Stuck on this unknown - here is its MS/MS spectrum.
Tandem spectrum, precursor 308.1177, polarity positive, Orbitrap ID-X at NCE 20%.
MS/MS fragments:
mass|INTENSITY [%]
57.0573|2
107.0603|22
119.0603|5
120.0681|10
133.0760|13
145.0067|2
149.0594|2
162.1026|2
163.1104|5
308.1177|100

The [M+H]+ assignment implies a neutral mass of 308.1177 - 1.0073 = 307.1104 Da.
Of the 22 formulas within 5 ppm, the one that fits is C13H17N5O2S (+0.4 ppm, RDBE 8).
Subformula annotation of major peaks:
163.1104 C9H13N3+, loss of C4H5N2O2S
133.0760 C8H9N2+, loss of C5H9N3O2S
120.0681 C7H8N2+, loss of C6H10N3O2S
119.0603 C7H7N2+, loss of C6H11N3O2S
107.0603 C6H7N2+, loss of C7H11N3O2S
Fragments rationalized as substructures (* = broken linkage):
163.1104 *N(C)C1CN(c2ccccn2)C1
133.0760 *C1CN(c2ccccn2)C1
120.0681 *CN(C*)c1ccccn1
119.0603 *CN(C*)c1ccccn1
With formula C13H17N5O2S, the structure that explains the spectrum is CN(C1CN(c2ccccn2)C1)S(=O)(=O)c1cnn(C)c1.
